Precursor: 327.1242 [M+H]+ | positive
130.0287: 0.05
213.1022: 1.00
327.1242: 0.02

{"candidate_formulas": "C20H14N4O (+0.5 ppm), C17H23FOS2 (-1.6 ppm), C12H24ClN2O4P (+2.2 ppm), C17H15FN4O2 (-3.0 ppm), C18H19N2O2P (-4.6 ppm); 28 CHNOPSFCl formulas within 5 ppm", "formula": "C17H15FN4O2", "precursor_ion": "C17H16FN4O2+", "fragments": "213.1022 C13H13N2O+, 130.0287 C8H4NO+", "smiles": "N#Cc1cccc(C(=O)N2CCCC(Oc3ncc(F)cn3)C2)c1", "instrument": "Orbitrap ID-X", "collision_energy": "NCE 15"}
